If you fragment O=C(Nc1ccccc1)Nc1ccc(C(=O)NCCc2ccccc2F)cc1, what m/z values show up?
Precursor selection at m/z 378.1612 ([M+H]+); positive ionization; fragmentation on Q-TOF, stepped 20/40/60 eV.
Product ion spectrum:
Strong [>30%] at m/z 103.054, 120.045, 123.061, 146.024, 378.162.
Medium [5-30%] at m/z 77.038, 94.065, 285.103.
Ion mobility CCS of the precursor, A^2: 198.7
